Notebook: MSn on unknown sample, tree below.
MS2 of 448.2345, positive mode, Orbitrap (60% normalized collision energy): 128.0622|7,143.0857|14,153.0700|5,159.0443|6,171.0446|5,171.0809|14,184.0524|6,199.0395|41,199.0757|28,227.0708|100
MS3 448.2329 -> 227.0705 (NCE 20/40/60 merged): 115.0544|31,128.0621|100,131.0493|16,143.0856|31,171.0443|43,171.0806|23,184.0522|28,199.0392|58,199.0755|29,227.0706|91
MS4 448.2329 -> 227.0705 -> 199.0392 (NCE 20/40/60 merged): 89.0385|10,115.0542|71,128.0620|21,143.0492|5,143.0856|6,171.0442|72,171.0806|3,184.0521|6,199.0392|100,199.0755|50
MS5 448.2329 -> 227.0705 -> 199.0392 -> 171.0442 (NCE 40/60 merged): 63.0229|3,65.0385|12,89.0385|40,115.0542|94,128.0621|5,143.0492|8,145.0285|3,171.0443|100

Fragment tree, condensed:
C24H34NO7+ -(C10H23NO4)-> C14H11O3+ -(C2H4)-> C12H7O3+ -(CO)-> C11H7O2+
adduct: [M+NH4]+
formula: C24H30O7
np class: Shikimates and Phenylpropanoids > Coumarins
smiles: CC(C)CC(=O)OC1c2c(ccc3ccc(=O)oc23)OC1C(C)(C)OC(=O)CC(C)C
name: Athamantin
